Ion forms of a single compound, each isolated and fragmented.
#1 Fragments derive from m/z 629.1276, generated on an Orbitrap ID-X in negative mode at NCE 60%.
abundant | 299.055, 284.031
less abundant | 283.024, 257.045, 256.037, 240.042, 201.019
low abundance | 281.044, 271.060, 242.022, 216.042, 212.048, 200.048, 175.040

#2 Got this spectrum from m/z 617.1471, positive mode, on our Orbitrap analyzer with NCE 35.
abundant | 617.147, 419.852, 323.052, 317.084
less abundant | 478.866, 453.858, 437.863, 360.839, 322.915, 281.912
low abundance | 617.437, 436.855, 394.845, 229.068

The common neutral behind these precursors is 594.1582 from 629.1276 as [M+Cl]-, 594.1579 from 617.1471 as [M+Na]+.
Question: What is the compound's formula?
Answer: C27H30O15
Question: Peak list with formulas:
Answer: from the [M+Na]+ precursor, 323.052 C16H12NaO6+, 317.084 C11H18NaO9+
Question: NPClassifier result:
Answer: Shikimates and Phenylpropanoids > Coumarins
Question: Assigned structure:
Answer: C1(OCC2OC(Oc3cc(OC)cc4oc(=O)cc(-c5ccc(O)c(O)c5)c34)C(O)C(O)C2O)OCC(O)(CO)C1O
